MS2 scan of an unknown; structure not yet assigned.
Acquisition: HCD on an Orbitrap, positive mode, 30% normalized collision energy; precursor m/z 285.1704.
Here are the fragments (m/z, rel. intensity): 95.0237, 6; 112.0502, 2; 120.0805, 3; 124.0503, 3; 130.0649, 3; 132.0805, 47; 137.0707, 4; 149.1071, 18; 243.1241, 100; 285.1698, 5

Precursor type [M+H]+; M(neutral) = 285.1704 - 1.0073 = 284.1631 Da.
9 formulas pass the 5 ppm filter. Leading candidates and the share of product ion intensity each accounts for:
C16H28S2 -0.4 ppm, 0%
C16H20N4O -2.1 ppm, 100%
C15H24O5 +2.6 ppm, 0%
C8H22ClFN8 -3.1 ppm, 89%
C9H17FN10 +3.4 ppm, 38%
Fragment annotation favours C16H20N4O, with a -2.1 ppm error and RDBE of 9.
Assigned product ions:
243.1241 C13H15N4O+, loss of propene (C3H6)
149.1071 C9H13N2+, loss of C7H8N2O
137.0707 C7H9N2O+, loss of C9H12N2
132.0805 C9H10N+, loss of C7H11N3O
130.0649 C9H8N+, loss of C7H13N3O
95.0237 C4H3N2O+, loss of C12H18N2
This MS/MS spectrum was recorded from CC(C)n1nccc1C(=O)N1CCCC1c1cccnc1, which has the formula C16H20N4O.
